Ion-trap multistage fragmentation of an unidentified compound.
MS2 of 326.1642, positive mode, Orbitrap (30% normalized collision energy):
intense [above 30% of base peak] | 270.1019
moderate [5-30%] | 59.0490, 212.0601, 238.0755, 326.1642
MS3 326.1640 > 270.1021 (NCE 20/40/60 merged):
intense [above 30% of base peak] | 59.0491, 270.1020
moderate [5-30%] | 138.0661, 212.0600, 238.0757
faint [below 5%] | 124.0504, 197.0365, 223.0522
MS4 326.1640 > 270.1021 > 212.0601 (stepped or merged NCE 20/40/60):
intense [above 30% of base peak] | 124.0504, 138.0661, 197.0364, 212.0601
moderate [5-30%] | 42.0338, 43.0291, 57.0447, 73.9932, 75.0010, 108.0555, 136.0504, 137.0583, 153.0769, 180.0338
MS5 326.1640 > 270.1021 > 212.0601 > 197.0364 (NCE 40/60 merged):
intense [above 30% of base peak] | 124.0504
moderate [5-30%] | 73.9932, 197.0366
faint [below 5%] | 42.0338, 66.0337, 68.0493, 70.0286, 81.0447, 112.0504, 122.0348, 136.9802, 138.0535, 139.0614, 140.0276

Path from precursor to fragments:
C14H24N5O2S+ -(C4H8)-> C10H16N5O2S+ -(C3H6O)-> C7H10N5OS+ -(CH3)-> C6H7N5OS+
Adduct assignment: [M+H]+. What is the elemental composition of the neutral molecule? C14H23N5O2S. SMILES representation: CCC(C)Sc1nnc(-c2cn(C)nc2OC)n1CCOC.
